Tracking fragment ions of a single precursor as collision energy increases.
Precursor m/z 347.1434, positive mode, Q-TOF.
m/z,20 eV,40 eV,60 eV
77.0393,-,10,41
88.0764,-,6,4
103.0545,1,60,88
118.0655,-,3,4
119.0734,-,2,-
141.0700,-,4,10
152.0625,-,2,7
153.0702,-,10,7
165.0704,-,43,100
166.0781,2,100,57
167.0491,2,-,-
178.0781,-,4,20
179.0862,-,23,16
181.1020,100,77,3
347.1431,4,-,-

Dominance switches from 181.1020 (C14H13+) to 165.0704 (C13H9+) across the collision energy range.
Adduct: [M+H]+
Fragments: 181.1020 C14H13+; 179.0862 C14H11+; 178.0781 C14H10+; 166.0781 C13H10+; 165.0704 C13H9+; 103.0545 C8H7+; 77.0393 C6H5+
Formula: C18H22N2O3S
Name: N-(2,2-diphenylethyl)morpholine-4-sulfonamide
Smiles: O=S(=O)(NCC(c1ccccc1)c1ccccc1)N1CCOCC1
